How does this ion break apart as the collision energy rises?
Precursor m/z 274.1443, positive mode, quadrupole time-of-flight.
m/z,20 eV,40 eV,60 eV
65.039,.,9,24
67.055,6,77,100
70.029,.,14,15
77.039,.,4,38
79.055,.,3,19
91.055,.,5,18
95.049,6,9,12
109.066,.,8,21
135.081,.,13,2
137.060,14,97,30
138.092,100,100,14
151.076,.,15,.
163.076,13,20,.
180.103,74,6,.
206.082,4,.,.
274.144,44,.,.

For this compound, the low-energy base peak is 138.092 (C8H12NO+) and the high-energy base peak is 67.055 (C5H7+).
Ion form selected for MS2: [M+H]+. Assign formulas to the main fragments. 180.103 C10H14NO2+; 163.076 C10H11O2+; 151.076 C9H11O2+; 138.092 C8H12NO+; 137.060 C8H9O2+; 135.081 C9H11O+; 109.066 C7H9O+; 95.049 C6H7O+. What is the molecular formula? C16H19NO3. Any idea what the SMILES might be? O(C)c1ccc2c(c1)OCCN(C(=O)C1CC=CC1)C2. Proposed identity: 4-(cyclopent-3-ene-1-carbonyl)-8-methoxy-2,3,4,5-tetrahydro-1,4-benzoxazepine.
